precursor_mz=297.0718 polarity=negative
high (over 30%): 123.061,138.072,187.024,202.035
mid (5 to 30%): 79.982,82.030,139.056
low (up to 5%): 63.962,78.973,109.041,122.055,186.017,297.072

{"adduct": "[M-H]-", "formula": "C13H15FN2O3S", "fragments": "202.035 C8H9FNO2S-; 187.024 C8H8FO2S-; 123.061 C8H8F-; 82.030 C4H4NO-; 79.982 H2NO2S-", "smiles": "Cc1cc(S(=O)(=O)NCc2ocnc2C)cc(C)c1F", "name": "4-fluoro-3,5-dimethyl-N-[(4-methyl-1,3-oxazol-5-yl)methyl]benzene-1-sulfonamide", "instrument": "Bruker timsTOF Pro 2", "collision_energy": "40 eV", "ccs": "166.8"}
